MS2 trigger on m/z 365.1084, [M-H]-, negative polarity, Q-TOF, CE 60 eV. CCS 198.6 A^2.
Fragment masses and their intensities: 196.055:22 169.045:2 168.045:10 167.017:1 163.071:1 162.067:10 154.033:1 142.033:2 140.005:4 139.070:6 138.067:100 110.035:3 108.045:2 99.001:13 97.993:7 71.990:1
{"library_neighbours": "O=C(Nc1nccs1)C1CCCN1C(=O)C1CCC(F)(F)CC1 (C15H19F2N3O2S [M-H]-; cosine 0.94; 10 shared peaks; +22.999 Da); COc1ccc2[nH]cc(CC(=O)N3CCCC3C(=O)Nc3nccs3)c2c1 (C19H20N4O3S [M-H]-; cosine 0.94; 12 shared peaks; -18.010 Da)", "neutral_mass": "366.1150", "formula": "C19H18N4O2S", "precursor_ion": "C19H17N4O2S-", "rdbe": "13", "smiles": "O=C(Nc1nccs1)C1CCCN1C(=O)Cc1cnc2ccccc2c1"}
